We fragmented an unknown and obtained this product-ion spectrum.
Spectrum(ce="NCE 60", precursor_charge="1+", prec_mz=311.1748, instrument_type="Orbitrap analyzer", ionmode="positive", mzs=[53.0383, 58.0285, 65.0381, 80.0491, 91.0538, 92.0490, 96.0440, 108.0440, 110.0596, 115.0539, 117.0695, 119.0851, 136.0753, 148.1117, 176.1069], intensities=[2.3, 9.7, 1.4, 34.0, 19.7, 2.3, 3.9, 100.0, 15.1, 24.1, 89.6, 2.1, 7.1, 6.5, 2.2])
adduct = [M+H]+
precursor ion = C19H23N2O2+
fragments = 117.0695 C9H9+, 115.0539 C9H7+, 108.0440 C6H6NO+, 91.0538 C7H7+, 80.0491 C5H6N+
formula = C19H22N2O2
rdbe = 10
smiles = CCOc1ncccc1CN(C)C(=O)C1(c2ccccc2)CC1
name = N-[(2-ETHOXYPYRIDIN-3-YL)METHYL]-N-METHYL-1-PHENYLCYCLOPROPANE-1-CARBOXAMIDE
